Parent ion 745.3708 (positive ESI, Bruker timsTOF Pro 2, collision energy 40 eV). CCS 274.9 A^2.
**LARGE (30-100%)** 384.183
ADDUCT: [2M+Na]+
FORMULA: C21H23N5O
